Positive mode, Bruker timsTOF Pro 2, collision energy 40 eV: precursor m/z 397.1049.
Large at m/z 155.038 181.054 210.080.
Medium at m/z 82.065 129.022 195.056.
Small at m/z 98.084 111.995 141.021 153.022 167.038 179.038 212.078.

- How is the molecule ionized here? [M+H]+
- Elemental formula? C18H16ClF3N4O
- Top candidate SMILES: C1CN(Cc2nc3cc(C(F)(F)F)ccc3o2)CCN1c1ncccc1Cl
